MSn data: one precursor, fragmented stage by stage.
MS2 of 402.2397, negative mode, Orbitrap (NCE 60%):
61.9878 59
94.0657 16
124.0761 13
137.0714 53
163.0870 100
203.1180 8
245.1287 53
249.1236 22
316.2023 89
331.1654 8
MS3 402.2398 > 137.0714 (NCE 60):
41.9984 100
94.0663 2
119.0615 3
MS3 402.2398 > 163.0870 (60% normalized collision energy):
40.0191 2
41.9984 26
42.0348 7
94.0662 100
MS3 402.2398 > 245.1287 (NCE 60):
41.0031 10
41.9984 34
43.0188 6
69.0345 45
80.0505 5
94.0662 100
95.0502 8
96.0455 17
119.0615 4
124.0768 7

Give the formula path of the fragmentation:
C22H32N3O4- -(C15H23NO3)-> C7H9N2O-
C22H32N3O4- -(C13H21NO3)-> C9H11N2O-
C22H32N3O4- -(C8H15NO2)-> C14H17N2O2-
{"adduct": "[M-H]-", "formula": "C22H33N3O4", "name": "PROPAN-2-YL 2,4-DIMETHYL-5-{4-[2-OXO-2-(PYRROLIDIN-1-YL)ETHYL]PIPERIDINE-1-CARBONYL}-1H-PYRROLE-3-CARBOXYLATE", "smiles": "Cc1[nH]c(C(=O)N2CCC(CC(=O)N3CCCC3)CC2)c(C)c1C(=O)OC(C)C"}
